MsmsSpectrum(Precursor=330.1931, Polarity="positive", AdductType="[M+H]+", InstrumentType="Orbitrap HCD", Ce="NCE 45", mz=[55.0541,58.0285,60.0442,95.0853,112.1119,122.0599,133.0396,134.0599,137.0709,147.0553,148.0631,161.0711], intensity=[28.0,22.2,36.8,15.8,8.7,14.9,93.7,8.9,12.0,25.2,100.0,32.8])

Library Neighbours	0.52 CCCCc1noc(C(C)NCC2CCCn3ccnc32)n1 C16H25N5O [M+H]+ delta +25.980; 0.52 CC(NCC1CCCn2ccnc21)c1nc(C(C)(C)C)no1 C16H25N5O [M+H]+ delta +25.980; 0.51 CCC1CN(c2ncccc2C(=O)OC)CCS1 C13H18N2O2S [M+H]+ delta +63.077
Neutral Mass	329.1852
Formula	C17H23N5O2
Smiles	COc1ccc(-c2cn(CC(=O)NC3CCCCCC3)nn2)cn1
